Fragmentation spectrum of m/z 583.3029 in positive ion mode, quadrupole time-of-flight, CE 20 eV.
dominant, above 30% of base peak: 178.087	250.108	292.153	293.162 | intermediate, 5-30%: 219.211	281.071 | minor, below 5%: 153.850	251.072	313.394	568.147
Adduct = [2M+H]+
Formula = C16H21NO4
Smiles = CC(C)Oc1ccc(C(=O)O)cc1NC(=O)C(C)C1CC1
